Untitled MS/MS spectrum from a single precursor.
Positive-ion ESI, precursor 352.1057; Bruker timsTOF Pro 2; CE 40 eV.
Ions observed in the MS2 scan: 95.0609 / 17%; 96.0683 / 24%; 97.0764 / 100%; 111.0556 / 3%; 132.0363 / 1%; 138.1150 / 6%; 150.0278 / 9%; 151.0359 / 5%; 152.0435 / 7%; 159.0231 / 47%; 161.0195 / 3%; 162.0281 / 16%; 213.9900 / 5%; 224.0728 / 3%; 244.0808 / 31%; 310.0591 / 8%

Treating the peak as [M+H]+ leaves a neutral of 352.1057 - 1.0073 = 351.0984 Da.
Accurate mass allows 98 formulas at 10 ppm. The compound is C12H16F3N5O2S (+2.1 ppm, 6 rings plus double bonds).
Reading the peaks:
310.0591 C9H11F3N5O2S+, loss of propene (C3H6)
213.9900 C4H3F3N3O2S+, loss of C8H14N2
159.0231 C5H7N2O2S+, loss of C7H10F3N3
152.0435 C4H5F3N3+, loss of C8H12N2O2S
150.0278 C4H3F3N3+, loss of C8H14N2O2S
97.0764 C5H9N2+, loss of C7H8F3N3O2S
95.0609 C5H7N2+, loss of C7H10F3N3O2S
Assign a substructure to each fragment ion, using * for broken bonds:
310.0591 *n1nc(C)c(S(=O)(=O)Nc2cc(C(F)(F)F)n[nH]2)c1C
213.9900 *S(=O)(=O)Nc1cc(C(F)(F)F)n[nH]1
159.0231 *n1nc(C)c(S(*)(=O)=O)c1C
152.0435 *Nc1cc(C(F)(F)F)n[nH]1
Assigned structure Cc1nn(C(C)C)c(C)c1S(=O)(=O)Nc1cc(C(F)(F)F)n[nH]1; molecular formula C12H16F3N5O2S.
